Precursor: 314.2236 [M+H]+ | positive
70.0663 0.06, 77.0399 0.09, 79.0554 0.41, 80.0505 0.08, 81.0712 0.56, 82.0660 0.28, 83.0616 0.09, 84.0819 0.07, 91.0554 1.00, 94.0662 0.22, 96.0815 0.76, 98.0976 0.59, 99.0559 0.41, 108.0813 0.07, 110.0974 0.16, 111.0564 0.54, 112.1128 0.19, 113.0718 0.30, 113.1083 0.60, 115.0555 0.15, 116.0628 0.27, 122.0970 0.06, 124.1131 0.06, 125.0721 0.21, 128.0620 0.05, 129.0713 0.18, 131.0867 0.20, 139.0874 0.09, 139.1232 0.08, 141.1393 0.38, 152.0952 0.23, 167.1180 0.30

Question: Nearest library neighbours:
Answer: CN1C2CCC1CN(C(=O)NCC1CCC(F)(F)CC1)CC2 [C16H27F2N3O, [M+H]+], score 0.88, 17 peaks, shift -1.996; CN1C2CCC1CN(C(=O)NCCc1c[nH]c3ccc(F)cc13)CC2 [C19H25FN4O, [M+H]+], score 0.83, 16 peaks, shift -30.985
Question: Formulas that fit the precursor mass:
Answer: C11H29ClFN7 (+2.0 ppm), C17H32NO2P (-2.4 ppm), C19H27N3O (+2.9 ppm); 11 CHNOPSFCl formulas within 10 ppm
Question: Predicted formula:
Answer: C19H27N3O
Question: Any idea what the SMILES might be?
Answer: CN1C2CCC1CN(C(=O)NC1CC(c3ccccc3)C1)CC2
Question: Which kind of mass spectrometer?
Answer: Bruker timsTOF Pro 2
Question: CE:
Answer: 60 eV
Question: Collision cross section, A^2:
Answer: 184.6
